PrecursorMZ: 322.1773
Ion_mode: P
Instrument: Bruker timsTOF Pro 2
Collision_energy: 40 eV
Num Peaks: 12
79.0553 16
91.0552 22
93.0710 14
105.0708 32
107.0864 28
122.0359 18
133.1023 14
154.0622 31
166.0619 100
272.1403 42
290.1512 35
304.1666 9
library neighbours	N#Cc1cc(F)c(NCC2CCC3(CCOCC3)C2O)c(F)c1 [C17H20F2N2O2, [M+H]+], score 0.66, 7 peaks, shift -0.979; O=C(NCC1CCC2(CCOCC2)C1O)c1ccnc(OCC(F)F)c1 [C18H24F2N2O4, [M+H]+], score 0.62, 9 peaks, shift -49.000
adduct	[M+H]+
formula	C16H23N3O4
fragments	290.1512 C15H20N3O3+, 272.1403 C15H18N3O2+, 166.0619 C7H8N3O2+, 154.0622 C6H8N3O2+, 122.0359 C5H4N3O+, 107.0864 C8H11+, 105.0708 C8H9+, 91.0552 C7H7+
neutral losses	CH4O (methanol) to 290.1512
groups	ester, alcohol, methoxy
smiles	COC(=O)c1ccc(NCC2CCC3(CCOCC3)C2O)nn1
